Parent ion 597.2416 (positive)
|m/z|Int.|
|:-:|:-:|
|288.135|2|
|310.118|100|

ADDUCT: [2M+Na]+
NEUTRAL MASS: 287.1270
FORMULA: C15H17N3O3
INSTRUMENT: Bruker timsTOF Pro 2
COLLISION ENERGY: 20/40/60 eV combined
CCS: 234.9
